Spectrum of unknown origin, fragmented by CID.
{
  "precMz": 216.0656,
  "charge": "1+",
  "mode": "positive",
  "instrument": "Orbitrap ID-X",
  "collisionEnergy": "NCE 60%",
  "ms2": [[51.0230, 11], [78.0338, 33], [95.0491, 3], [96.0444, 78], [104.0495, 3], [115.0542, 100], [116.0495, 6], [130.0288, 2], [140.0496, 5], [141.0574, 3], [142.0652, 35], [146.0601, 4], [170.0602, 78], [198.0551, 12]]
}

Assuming [M+H]+, subtracting the adduct gives 216.0656 - 1.0073 = 215.0583 Da for the neutral.
Tolerance 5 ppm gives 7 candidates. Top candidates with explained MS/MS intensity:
C12H9NO3 +0.4 ppm, 100%
C10H11F2NS +1.4 ppm, 41%
C7H10ClN5O +4.4 ppm, 34%
C9H10FNO4 -4.9 ppm, 34%
m/z 96.0444 unexplained by C10H11F2NS; explained by C12H9NO3 as C5H6NO+.
Final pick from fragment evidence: C12H9NO3, at +0.4 ppm, RDBE 9.
Annotated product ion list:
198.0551 C12H8NO2+, loss of water (H2O)
170.0602 C11H8NO+, loss of formic acid (or H2O + CO) (CH2O2)
142.0652 C10H8N+, loss of C2H2O3
96.0444 C5H6NO+, loss of C7H4O2
78.0338 C5H4N+, loss of C7H6O3
For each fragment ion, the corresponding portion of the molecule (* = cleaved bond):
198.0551 *C(=O)c1ccccc1Oc1ccccn1
170.0602 *c1ccccc1Oc1ccccn1
96.0444 *Oc1ccccn1
78.0338 *c1ccccn1
Confirmed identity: 2-(pyridin-2-yloxy)benzoic acid, C12H9NO3, O=C(O)c1ccccc1Oc1ccccn1
